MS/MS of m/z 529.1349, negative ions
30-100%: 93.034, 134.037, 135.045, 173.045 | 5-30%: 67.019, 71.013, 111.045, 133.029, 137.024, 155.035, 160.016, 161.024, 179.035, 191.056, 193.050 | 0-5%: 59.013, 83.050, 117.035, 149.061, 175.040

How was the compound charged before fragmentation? [M-H]-
Formulas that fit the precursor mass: C26H26O12 (-0.5 ppm), C18H35ClF3N2O4PS2 (+1.0 ppm), C14H29F2N4O13P (-2.8 ppm); 305 CHNOPSFCl formulas within 5 ppm
Neutral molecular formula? C26H26O12
Annotated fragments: 193.050 C10H9O4-; 173.045 C7H9O5-; 161.024 C9H5O3-; 155.035 C7H7O4-; 135.045 C8H7O2-; 134.037 C8H6O2-; 111.045 C6H7O2-; 93.034 C6H5O-
Anything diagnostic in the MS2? 191.056 = quinate
Predicted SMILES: COc1ccc(C=CC(=O)OC2C(O)CC(O)(C(=O)O)CC2OC(=O)C=Cc2ccc(O)c(O)c2)cc1O
Instrument: Orbitrap ID-X
Which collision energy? 60% (normalized)
